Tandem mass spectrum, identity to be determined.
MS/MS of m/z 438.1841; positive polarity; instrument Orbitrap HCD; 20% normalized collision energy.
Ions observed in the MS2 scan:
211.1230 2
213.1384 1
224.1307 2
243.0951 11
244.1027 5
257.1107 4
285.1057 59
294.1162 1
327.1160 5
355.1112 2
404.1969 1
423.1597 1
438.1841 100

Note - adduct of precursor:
[M+H]+
Give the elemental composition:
C24H27N3O3S
Annotated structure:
COc1ccc(OC)c(NC(=O)CSC2=NC3(CCCC3)N=C2c2ccc(C)cc2)c1
